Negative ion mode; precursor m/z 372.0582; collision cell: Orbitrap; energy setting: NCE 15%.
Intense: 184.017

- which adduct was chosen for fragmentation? [M-H]-
- Formula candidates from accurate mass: C18H16ClN3O2S (+0.8 ppm), C12H12FN5O8 (-4.1 ppm), C11H19Cl2FN5O2P (+4.6 ppm), C15H15Cl2F2N5 (-4.8 ppm); 78 CHNOPSFCl formulas within 5 ppm
- Which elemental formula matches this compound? C18H16ClN3O2S
- Product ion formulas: 184.017 C8H7ClNO2-
- List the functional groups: amide, methoxy, benzene ring, pyridine, thiazole, aryl chloride
- Report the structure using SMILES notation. COc1cc(Cl)cc(C(=O)NCCc2nc(-c3ccccn3)cs2)c1
